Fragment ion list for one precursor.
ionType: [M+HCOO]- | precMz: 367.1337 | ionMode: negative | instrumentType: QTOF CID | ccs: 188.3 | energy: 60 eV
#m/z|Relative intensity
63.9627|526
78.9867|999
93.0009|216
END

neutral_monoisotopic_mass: 322.1351
Give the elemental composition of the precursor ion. C17H23N2O5S-
MS2 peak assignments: 93.0009 C2H5O2S-, 78.9867 CH3O2S-, 63.9627 O2S-
Assign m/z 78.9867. CH3O2S-
What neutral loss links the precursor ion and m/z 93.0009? C15H18N2O3
Assigned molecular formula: C16H22N2O3S
What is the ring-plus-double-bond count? 7
What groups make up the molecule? sulfone; urea; benzene ring
Identify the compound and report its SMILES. CS(=O)(=O)CC(NC(=O)NC1C=CCCC1)c1ccccc1
